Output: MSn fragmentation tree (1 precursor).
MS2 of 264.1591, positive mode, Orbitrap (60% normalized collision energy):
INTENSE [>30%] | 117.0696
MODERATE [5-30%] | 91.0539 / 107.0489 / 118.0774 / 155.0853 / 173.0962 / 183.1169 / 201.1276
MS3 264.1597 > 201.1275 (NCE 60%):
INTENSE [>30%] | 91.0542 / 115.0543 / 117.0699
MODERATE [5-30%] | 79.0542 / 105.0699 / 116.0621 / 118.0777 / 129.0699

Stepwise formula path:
C15H22NO3+ -(CH5NO2)-> C14H17O+
- What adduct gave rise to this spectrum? [M+NH4]+
- Give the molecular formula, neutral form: C15H18O3
- Based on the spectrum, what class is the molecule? Phenylpropanoids and polyketides / Phenylpropanoic acids
- Translate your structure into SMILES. C(c1ccc(C(C)C(=O)O)cc1)C1CCCC1=O
- Compound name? Loxoprofen
